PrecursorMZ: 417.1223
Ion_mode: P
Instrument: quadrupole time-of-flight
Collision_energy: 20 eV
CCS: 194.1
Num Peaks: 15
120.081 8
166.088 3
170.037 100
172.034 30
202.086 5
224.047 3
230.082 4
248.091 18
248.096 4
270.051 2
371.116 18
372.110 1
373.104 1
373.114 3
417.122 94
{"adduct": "[M+H]+", "formula": "C21H21ClN2O5", "name": "2-{[1-(5-chloro-2-methoxyphenyl)-5-oxopyrrolidin-3-yl]formamido}-3-phenylpropanoic acid", "smiles": "COc1ccc(Cl)cc1N1CC(C(=O)NC(Cc2ccccc2)C(=O)O)CC1=O"}
